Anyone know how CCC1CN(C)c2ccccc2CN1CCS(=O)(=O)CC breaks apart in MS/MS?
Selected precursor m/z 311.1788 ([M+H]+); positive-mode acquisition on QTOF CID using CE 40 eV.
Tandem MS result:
high (> 30 %) | 82.066 134.097 162.128
mid (5–30 %) | 96.081 97.089 118.066 119.073 120.081 121.089 132.081 144.081 145.089 146.094 150.059 158.097 159.104 174.128 176.144 178.090 190.090
